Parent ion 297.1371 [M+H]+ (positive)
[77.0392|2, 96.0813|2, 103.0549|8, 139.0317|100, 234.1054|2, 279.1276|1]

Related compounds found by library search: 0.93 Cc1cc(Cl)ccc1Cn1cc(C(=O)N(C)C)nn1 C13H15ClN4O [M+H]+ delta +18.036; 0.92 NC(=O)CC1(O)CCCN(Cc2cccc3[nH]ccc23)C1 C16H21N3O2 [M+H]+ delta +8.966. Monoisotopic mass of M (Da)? 296.1292. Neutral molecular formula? C15H21ClN2O2. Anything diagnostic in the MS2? 77.0392 = phenyl. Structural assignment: Cc1cccc(Cl)c1CN1CCCC(O)(CC(N)=O)C1. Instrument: Bruker timsTOF Pro 2. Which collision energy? 40 eV. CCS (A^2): 163.2.
